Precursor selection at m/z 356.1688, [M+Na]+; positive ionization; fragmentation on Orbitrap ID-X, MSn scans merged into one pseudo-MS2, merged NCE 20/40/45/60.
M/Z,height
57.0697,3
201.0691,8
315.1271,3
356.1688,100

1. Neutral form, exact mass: 333.1801
2. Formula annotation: C16H23N5O3
3. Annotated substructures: amide, methoxy, pyrazole, pyrimidine
4. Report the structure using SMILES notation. CCc1cc(=O)n(CC(=O)NCCOC)c(-n2nc(C)cc2C)n1
5. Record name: 2-(2-(3,5-dimethyl-1H-pyrazol-1-yl)-4-ethyl-6-oxopyrimidin-1(6H)-yl)-N-(2-methoxyethyl)acetamide
